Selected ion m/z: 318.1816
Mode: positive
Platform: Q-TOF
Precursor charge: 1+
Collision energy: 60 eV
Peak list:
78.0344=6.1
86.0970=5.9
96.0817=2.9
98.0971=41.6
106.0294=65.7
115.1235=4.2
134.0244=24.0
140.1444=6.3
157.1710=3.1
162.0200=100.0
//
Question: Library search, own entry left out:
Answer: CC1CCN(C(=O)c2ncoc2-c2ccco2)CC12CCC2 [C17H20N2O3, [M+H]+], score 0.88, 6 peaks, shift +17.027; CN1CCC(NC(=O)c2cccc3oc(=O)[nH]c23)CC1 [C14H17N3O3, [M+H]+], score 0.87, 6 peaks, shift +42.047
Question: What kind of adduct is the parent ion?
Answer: [M+H]+
Question: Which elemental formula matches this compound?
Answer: C17H23N3O3
Question: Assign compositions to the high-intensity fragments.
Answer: 162.0200 C8H4NO3+, 140.1444 C9H18N+, 134.0244 C7H4NO2+, 115.1235 C6H15N2+, 106.0294 C6H4NO+, 98.0971 C6H12N+, 86.0970 C5H12N+, 78.0344 C5H4N+
Question: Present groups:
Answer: amide; tertiary amine; benzene ring; piperidine
Question: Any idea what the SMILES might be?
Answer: c1cc(C(=O)NCC2CCCN(C(C)C)C2)c2[nH]c(=O)oc2c1
